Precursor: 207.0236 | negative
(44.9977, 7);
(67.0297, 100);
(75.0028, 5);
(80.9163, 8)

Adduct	[M-H]-
Formula	C9H8N2O2S
Fragments	67.0297 C3H3N2-; 44.9977 CHO2-
Rdbe	7
Smiles	c1ccnn1Cc1ccc(C(=O)O)s1
Name	5-(1H-pyrazol-1-ylmethyl)thiophene-2-carboxylic acid
Instrument	Orbitrap ID-X
Collision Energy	NCE 60%
